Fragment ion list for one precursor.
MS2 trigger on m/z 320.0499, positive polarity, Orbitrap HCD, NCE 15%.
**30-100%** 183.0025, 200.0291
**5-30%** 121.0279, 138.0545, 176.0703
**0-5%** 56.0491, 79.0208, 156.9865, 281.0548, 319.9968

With [M+H]+ as the ion type, we get M = 320.0499 - 1.0073 = 319.0426.
37 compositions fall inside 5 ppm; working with C16H14ClNO2S (-2.4 ppm; RDBE 10).
Can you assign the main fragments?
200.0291 C9H11ClNS+, loss of C7H4O2
183.0025 C9H8ClS+, loss of C7H7NO2
176.0703 C10H10NO2+, loss of C6H5ClS
138.0545 C7H8NO2+, loss of C9H7ClS
121.0279 C7H5O2+, loss of C9H10ClNS
56.0491 C3H6N+, loss of C13H9ClO2S
Confirmed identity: 2-{2-[(4-chlorophenyl)sulfanyl]ethyl}-2,3-dihydro-4H-1,3-benzoxazin-4-one, C16H14ClNO2S, O=C1NC(CCSc2ccc(Cl)cc2)Oc2ccccc21
